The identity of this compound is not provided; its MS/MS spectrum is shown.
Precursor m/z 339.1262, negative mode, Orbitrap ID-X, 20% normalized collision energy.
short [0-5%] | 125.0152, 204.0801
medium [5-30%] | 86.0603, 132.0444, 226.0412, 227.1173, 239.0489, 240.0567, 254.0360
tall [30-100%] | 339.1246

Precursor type [M-H]-; M(neutral) = 339.1262 + 1.0073 = 340.1335 Da.
Candidates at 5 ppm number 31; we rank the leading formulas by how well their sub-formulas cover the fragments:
C20H21ClN2O -2.2 ppm, 100%
C15H18F2N4O3 -3.6 ppm, 93%
C19H21N2O2P -1.7 ppm, 79%
C21H16N4O +3.1 ppm, 74%
Of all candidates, C20H21ClN2O explains the product ions best (-2.2 ppm, RDBE 11).
Main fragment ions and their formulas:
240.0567 C15H11ClN-, loss of C5H9NO
227.1173 C14H15N2O-, loss of C6H5Cl
204.0801 C15H10N-, loss of C5H10ClNO
86.0603 C4H8NO-, loss of C16H12ClN
Fragment-to-structure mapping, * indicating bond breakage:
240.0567 *C(c1ccccc1Cl)c1c[nH]c2ccccc12
227.1173 *C(CNC(=O)C(C)C)c1c[nH]c2ccccc12
204.0801 *c1ccccc1C(*)c1c[nH]c2ccccc12
86.0603 *NC(=O)C(C)C
Correct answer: CC(C)C(=O)NCC(c1ccccc1Cl)c1c[nH]c2ccccc12 with formula C20H21ClN2O
Class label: Indoles and derivatives / Indoles
